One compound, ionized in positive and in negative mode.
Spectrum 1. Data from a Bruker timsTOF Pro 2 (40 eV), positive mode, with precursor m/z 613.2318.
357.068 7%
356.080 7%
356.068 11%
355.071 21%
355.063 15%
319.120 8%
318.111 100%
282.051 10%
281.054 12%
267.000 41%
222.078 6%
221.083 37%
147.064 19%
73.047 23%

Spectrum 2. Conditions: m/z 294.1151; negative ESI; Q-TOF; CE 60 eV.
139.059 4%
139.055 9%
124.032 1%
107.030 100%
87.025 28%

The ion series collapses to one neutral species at 295.1213 from 613.2318 as [2M+Na]+; 295.1224 from 294.1151 as [M-H]-.
Q: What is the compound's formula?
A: C15H18FNO4
Q: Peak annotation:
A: from the [M-H]- precursor, 107.030 C7H4F-
Q: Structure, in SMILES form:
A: O(C)Cc1cc(C(=O)N2CCC(C)(C(=O)O)C2)ccc1F
